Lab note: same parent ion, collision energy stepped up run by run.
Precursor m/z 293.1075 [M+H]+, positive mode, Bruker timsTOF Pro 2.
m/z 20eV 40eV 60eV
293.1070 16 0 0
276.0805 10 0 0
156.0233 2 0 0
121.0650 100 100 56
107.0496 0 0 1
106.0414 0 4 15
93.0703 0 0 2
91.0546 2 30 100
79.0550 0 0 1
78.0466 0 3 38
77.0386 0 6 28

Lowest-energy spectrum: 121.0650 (C8H9O+) on top. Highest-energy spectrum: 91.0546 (C7H7+) on top.
FRAGMENTS	121.0650 C8H9O+, 106.0414 C5H4N3+, 91.0546 C7H7+, 78.0466 C6H6+, 77.0386 C6H5+
FORMULA	C13H16N4O2S
SMILES	COc1cccc(CSc2nnc(C)n2CC(N)=O)c1
